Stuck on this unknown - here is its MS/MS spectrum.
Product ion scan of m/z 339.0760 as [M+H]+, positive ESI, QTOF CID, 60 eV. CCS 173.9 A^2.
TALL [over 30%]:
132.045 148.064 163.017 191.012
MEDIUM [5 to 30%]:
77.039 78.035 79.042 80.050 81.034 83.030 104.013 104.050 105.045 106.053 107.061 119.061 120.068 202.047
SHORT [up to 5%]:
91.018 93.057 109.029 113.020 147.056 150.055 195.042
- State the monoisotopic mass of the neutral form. 338.0678
- Formula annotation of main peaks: 163.017 C7H3F4+, 132.045 C8H6NO+, 106.053 C6H6N2+
- What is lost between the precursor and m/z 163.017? C9H8N2O2
- Molecular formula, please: C16H10F4N2O2
- Proposed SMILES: Cc1nc2ccc(NC(=O)c3ccc(F)cc3C(F)(F)F)cc2o1
